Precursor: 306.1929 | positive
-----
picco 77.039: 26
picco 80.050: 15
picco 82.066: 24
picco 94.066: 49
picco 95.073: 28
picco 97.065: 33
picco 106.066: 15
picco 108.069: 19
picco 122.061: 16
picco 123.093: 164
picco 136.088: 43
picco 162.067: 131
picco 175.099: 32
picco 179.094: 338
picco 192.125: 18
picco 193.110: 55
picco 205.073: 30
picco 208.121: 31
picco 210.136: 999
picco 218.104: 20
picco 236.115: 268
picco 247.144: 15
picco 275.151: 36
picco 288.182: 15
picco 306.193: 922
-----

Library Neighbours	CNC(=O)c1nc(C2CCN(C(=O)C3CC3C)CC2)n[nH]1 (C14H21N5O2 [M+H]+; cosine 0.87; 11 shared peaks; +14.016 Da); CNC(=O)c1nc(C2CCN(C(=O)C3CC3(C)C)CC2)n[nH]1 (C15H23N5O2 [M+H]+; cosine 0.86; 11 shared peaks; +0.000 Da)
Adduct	[M+H]+
Candidate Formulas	C15H23N5O2 (+1.5 ppm), C10H23F4N5O (+5.7 ppm), C13H22F3N5 (+9.5 ppm); 10 CHNOPSFCl formulas within 10 ppm
Formula	C15H23N5O2
Fragments	236.115 C10H14N5O2+, 210.136 C9H16N5O+, 179.094 C8H11N4O+
Groups	amide; piperidine
Smiles	CNC(=O)c1nc(C2CCN(C(=O)CC3CC3C)CC2)n[nH]1
Name	N-methyl-3-{1-[2-(2-methylcyclopropyl)acetyl]piperidin-4-yl}-1H-1,2,4-triazole-5-carboxamide
Instrument	Bruker timsTOF Pro 2
Collision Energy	stepped 20/40/60 eV
Ccs	170.2
